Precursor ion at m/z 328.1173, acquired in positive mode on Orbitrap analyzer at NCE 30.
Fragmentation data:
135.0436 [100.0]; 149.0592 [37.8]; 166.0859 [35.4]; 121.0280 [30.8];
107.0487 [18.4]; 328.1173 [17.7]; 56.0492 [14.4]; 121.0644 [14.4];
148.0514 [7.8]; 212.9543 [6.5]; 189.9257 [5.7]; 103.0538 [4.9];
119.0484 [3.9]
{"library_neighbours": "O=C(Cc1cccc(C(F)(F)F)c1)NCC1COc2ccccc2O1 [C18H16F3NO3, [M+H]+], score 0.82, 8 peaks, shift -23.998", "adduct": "[M+H]+", "candidate_formulas": "C18H17NO5 (-2.0 ppm), C13H26ClNO2S2 (+2.1 ppm), C11H17N7O3S (-4.1 ppm), C8H18ClF4N5O2 (+4.6 ppm), C19H21NS2 (-4.6 ppm); 27 CHNOPSFCl formulas within 5 ppm", "formula": "C18H17NO5", "fragments": "166.0859 C9H12NO2+, 149.0592 C9H9O2+, 135.0436 C8H7O2+", "smiles": "O1CC(C(=O)NCC2COc3ccccc3O2)Oc2ccccc21", "name": "N-(2,3-dihydro-1,4-benzodioxin-2-ylmethyl)-2,3-dihydro-1,4-benzodioxine-2-carboxamide"}
